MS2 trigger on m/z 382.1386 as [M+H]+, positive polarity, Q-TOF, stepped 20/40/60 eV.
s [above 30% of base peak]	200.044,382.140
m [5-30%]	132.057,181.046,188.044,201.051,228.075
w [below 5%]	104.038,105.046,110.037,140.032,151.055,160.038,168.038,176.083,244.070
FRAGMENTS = 228.075 C10H9F3N3+, 200.044 C8H5F3N3+, 188.044 C7H5F3N3+
FORMULA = C18H18F3N3O3
RDBE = 10
SMILES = CCOc1ccc(OCC(O)Cn2nc(C(F)(F)F)c3cnccc32)cc1
